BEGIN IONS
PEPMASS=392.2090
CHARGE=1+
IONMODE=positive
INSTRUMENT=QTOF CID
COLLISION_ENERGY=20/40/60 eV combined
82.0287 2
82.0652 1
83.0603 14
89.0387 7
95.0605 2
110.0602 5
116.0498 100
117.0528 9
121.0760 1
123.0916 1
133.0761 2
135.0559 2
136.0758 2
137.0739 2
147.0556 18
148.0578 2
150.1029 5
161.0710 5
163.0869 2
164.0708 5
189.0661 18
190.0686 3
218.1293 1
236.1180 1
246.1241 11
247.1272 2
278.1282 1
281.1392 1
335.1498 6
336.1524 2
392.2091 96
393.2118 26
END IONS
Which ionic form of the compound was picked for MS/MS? [M+H]+. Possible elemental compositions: C18H34Cl2F3N (-0.8 ppm), C22H25N5O2 (+2.3 ppm), C12H32ClFN7O2P (-2.7 ppm), C11H31ClFN9OS (-7.1 ppm); 63 CHNOPSFCl formulas within 10 ppm. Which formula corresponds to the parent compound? C22H25N5O2. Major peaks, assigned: 335.1498 C19H19N4O2+; 246.1241 C13H16N3O2+; 189.0661 C10H9N2O2+; 161.0710 C9H9N2O+; 147.0556 C8H7N2O+; 116.0498 C8H6N+; 89.0387 C7H5+; 83.0603 C4H7N2+. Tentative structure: CN(Cc1cccc(C#N)c1)C(=O)C1CCC(=O)N(C2CC2)C1c1ccnn1C.
